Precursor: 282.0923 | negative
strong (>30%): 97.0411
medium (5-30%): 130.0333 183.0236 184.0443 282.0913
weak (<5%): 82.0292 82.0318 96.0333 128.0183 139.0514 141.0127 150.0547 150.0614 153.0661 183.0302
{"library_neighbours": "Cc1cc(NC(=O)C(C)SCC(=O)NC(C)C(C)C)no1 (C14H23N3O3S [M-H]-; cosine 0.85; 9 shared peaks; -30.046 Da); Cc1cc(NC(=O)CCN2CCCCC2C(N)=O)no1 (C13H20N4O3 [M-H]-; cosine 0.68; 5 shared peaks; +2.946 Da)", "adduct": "[M-H]-", "formula": "C12H17N3O3S", "fragments": "184.0443 C8H10NO2S-; 183.0236 C7H7N2O2S-; 130.0333 C5H8NOS-; 97.0411 C4H5N2O-; 96.0333 C4H4N2O-", "smiles": "Cc1cc(NC(=O)C(C)SCC(=O)NC2CC2)no1", "instrument": "Bruker timsTOF Pro 2", "collision_energy": "stepped 20/40/60 eV", "ccs": "167.5"}
